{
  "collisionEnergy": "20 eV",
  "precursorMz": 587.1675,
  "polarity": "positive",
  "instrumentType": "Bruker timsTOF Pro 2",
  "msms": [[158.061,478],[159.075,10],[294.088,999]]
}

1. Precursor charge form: [2M+H]+
2. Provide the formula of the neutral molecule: C16H11N3O3
3. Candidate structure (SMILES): O=c1oc2cccnc2n1Cc1ncc(-c2ccccc2)o1
